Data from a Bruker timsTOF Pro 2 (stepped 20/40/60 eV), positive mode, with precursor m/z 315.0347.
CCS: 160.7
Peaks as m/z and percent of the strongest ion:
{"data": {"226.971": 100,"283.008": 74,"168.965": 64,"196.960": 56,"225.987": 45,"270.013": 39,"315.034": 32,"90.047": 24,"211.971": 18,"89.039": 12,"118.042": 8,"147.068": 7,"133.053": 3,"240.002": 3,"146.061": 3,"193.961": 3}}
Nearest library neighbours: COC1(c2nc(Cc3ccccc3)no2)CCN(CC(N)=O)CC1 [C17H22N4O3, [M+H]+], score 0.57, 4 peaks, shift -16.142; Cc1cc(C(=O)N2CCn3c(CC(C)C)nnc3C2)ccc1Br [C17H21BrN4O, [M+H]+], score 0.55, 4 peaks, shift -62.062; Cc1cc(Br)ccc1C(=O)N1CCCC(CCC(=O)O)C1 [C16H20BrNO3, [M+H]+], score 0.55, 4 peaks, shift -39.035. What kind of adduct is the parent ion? [M+H]+. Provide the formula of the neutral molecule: C12H15BrN2O3. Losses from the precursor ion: CH4O (methanol) to 283.008. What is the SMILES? c1cc(Br)cc(CN(C)CC(N)=O)c1C(=O)OC.
